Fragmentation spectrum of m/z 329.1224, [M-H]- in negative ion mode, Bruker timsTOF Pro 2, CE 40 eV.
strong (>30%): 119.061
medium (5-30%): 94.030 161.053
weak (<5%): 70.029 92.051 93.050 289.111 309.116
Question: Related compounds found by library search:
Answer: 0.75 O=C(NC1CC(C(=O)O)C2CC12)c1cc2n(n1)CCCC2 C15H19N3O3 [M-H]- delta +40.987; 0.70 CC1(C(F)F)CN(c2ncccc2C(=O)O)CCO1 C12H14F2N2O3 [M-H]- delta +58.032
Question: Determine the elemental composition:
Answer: C14H17F3N4O2
Question: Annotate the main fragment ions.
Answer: 309.116 C14H15F2N4O2-; 161.053 C6H7F2N2O-; 119.061 C7H7N2-; 94.030 C5H4NO-; 70.029 C3H4NO-
Question: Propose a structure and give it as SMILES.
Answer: O=C1CN(C(=O)C2CCCc3[nH]ncc32)CCN1CC(F)(F)F
